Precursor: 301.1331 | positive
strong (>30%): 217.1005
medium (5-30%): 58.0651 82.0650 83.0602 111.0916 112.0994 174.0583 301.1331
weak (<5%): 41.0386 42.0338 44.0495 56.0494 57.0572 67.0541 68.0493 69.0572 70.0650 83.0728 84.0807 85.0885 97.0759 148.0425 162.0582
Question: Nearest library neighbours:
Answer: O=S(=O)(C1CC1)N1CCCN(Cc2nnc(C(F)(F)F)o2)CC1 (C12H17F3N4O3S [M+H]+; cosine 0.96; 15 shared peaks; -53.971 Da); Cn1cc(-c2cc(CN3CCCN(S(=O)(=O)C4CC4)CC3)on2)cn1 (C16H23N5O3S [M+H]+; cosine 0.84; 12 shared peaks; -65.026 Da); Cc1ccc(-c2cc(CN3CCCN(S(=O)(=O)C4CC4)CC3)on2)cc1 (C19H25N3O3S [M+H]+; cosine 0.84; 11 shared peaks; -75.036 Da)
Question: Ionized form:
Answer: [M+H]+
Question: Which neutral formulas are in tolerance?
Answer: C12H20N4O3S (+0.7 ppm), C12H17F5N2O (-0.9 ppm), C12H18ClFN6 (-2.4 ppm), C15H16F4N2 (+2.9 ppm), C7H15F3N8O2 (-3.9 ppm); 18 CHNOPSFCl formulas within 5 ppm
Question: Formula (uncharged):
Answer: C12H20N4O3S
Question: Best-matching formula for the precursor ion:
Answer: C12H21N4O3S+
Question: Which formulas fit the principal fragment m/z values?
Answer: 217.1005 C9H17N2O2S+, 174.0583 C7H12NO2S+, 112.0994 C6H12N2+, 111.0916 C6H11N2+, 82.0650 C5H8N+, 70.0650 C4H8N+, 58.0651 C3H8N+, 57.0572 C3H7N+
Question: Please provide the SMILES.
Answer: Cc1nc(CN2CCCN(S(=O)(=O)C3CC3)CC2)no1
Question: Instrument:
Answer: Orbitrap ID-X, MSn scans merged into one pseudo-MS2
Question: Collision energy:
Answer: merged NCE 20/30/40/60
